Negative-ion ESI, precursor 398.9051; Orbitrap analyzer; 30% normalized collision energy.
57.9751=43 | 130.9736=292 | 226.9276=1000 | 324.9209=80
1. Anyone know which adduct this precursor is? [M-H]-
2. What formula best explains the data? C12H9BrN4OS3
3. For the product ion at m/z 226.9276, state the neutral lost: C5H4N2OS2
4. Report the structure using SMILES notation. Cc1nnc(SCC(=O)Nc2nc3ccc(Br)cc3s2)s1
